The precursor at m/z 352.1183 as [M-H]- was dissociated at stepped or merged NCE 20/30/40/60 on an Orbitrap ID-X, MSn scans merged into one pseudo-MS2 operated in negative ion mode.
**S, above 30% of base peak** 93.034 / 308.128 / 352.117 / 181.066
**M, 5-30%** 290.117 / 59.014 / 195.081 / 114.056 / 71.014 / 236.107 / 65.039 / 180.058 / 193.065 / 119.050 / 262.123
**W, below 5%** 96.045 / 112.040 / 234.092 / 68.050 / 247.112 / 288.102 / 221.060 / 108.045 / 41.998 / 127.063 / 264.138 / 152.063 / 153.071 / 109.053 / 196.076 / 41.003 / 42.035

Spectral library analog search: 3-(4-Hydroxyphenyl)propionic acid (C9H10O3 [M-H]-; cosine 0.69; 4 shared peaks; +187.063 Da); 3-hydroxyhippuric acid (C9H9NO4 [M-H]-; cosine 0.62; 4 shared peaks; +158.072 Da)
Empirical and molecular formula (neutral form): C20H19NO5
Molecular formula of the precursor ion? C20H18NO5-
Which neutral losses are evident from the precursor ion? CO2 (carbon dioxide) to 308.128
Inferred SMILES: NC(CC1c2ccccc2Oc2ccccc21)(C(=O)O)C1CC1C(=O)O
Q: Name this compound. 9H-Xanthene-9-propanoic acid, .alpha.-amino-.alpha.-[(1S,2S)-2-carboxycyclopropyl]-, (.alpha.S)-
